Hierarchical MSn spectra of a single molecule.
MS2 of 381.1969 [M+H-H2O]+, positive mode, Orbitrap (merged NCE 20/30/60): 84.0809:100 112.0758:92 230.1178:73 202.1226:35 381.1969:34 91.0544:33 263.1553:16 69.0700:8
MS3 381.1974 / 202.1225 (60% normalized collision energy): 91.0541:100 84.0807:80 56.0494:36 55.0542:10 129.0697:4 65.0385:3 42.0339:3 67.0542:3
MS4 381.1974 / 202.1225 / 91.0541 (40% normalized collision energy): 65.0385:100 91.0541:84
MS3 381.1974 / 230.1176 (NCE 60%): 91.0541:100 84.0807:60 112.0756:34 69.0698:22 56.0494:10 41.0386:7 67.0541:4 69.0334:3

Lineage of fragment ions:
C23H26FN2O2+, minus C10H10FNO gives C13H16NO+, minus C6H9NO gives C7H7+
C23H26FN2O2+, minus C9H10FN gives C14H16NO2+
Neutral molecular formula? C23H27FN2O3
Give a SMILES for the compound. CC(O)(CNC(=O)C1CCCN(C(=O)Cc2ccccc2)C1)c1ccc(F)cc1
